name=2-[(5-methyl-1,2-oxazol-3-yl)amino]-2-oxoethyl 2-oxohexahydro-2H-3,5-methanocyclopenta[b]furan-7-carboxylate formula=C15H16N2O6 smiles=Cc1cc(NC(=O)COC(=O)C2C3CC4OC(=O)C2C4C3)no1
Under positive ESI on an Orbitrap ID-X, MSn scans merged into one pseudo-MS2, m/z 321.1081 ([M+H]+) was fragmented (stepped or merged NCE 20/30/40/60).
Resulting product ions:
321.108 100
93.070 99
183.065 70
91.054 49
157.061 32
77.038 32
99.055 30
165.055 29
95.049 22
51.023 21
65.038 17
44.049 8
105.044 8
72.044 6
139.050 6
241.071 3
195.065 3
111.055 3
43.018 3
53.038 2
